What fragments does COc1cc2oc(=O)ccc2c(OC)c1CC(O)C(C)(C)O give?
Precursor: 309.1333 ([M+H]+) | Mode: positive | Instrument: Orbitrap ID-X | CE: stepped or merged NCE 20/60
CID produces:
strong (>30%): 309.1333
medium (5-30%): 177.0546 191.0702 193.0494 205.0495 219.0651 235.0601
weak (<5%): 161.0596 175.0389 206.0575 207.0652
